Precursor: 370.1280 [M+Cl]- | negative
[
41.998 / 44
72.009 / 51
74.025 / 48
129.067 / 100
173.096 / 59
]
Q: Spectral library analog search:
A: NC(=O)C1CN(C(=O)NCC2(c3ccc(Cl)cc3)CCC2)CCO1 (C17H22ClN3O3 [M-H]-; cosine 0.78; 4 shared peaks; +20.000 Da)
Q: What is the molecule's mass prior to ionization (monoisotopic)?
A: 335.1594
Q: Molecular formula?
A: C15H21N5O4
Q: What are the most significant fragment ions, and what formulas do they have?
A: 173.096 C10H11N3-, 129.067 C5H9N2O2-, 74.025 C2H4NO2-, 72.009 C2H2NO2-, 41.998 CNO-
Q: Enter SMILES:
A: NC(=O)C1CN(C(=O)Nc2ccc(N3CCOCC3)nc2)CCO1
Q: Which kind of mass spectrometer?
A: Orbitrap ID-X
Q: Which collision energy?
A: NCE 60
